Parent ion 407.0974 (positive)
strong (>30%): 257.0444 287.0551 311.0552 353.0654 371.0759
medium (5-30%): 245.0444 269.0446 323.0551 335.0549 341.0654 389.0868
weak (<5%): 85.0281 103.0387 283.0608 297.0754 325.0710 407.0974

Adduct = [M+H]+
Neutral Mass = 406.0900
Candidate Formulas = C15H29Cl2O4PS (0.0 ppm), C19H18O10 (+0.3 ppm), C20H22O5S2 (-1.8 ppm), C14H17F6N2O3P (+5.0 ppm); 115 CHNOPSFCl formulas within 5 ppm
Formula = C19H18O10
Precursor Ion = C19H19O10+
Fragments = 371.0759 C19H15O8+; 353.0654 C19H13O7+; 341.0654 C18H13O7+; 335.0549 C19H11O6+; 323.0551 C18H11O6+; 311.0552 C17H11O6+; 287.0551 C15H11O6+; 257.0444 C14H9O5+
Class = Benzopyrans
Np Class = Shikimates and Phenylpropanoids > Xanthones
Smiles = O=c1c2cc(O)ccc2oc2cc(O)c(C3OC(CO)C(O)C(O)C3O)c(O)c12
Name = Neolancerin
Instrument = Orbitrap ID-X
Collision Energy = 20% (normalized)
